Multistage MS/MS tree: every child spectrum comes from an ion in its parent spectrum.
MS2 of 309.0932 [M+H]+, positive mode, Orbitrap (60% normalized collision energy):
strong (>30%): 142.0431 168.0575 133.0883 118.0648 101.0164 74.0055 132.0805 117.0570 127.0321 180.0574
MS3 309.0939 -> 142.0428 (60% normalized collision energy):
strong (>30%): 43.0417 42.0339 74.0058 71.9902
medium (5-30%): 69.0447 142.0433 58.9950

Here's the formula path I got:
C14H18ClN4S+ -(C9H10ClN)-> C5H8N3S+
Formula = C14H17ClN4S
Smiles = Cc1nsc(N2CCN(c3cc(Cl)ccc3C)CC2)n1
